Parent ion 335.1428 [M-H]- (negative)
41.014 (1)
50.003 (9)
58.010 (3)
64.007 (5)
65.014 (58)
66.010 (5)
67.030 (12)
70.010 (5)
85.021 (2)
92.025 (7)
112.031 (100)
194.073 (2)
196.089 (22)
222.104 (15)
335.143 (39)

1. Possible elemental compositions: C15H26FO5P (-0.3 ppm), C11H23F3N2O6 (-2.2 ppm), C15H18F2N6O (-2.8 ppm), C17H22ClFN4 (-4.8 ppm); 25 CHNOPSFCl formulas within 5 ppm
2. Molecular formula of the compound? C15H18F2N6O
3. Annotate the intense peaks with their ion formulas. 222.104 C11H13FN3O-, 196.089 C9H11FN3O-, 112.031 C4H3FN3-, 92.025 C4H2N3-
4. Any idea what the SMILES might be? CC(C)c1nc(N2CCN(c3ncncc3F)CC2)[nH]c(=O)c1F
5. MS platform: Orbitrap ID-X, MSn scans merged into one pseudo-MS2
6. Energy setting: stepped or merged NCE 20/40/45/60
